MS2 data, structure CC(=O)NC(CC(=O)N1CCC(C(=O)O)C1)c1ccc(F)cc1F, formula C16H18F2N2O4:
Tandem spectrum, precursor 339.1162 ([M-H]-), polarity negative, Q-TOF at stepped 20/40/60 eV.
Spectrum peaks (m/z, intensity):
mz,intensity,formula
339.1159,100,C16H17F2N2O4-
280.0788,31,C14H12F2NO3-
114.0557,26,C5H8NO2-
162.0360,17,C9H5FNO-
236.0890,9,C13H12F2NO-
221.0730,7,C11H10FN2O2-
137.0409,6,
113.0203,4,C6H3F2-
